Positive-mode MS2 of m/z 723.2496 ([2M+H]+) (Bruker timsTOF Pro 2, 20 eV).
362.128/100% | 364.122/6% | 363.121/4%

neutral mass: 361.1209
formula: C16H19N5O3S
